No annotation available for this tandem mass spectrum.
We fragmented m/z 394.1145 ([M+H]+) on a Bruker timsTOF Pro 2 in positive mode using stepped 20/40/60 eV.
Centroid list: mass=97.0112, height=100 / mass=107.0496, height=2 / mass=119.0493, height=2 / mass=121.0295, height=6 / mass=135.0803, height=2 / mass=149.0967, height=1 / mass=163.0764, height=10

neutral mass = 393.1069
precursor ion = C19H24NO4S2+
fragments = 163.0764 C10H11O2+; 121.0295 C7H5O2+; 97.0112 C5H5S+
formula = C19H23NO4S2
smiles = CCCOc1ccccc1C(=O)N(Cc1cccs1)C1CCS(=O)(=O)C1
